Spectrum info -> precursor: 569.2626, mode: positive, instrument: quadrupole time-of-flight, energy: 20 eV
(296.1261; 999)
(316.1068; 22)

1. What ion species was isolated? [2M+Na]+
2. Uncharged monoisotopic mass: 273.1365
3. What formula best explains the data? C16H19NO3
4. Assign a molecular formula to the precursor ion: C32H38N2NaO6+
5. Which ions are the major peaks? 296.1261 C16H19NNaO3+
6. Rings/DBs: 8
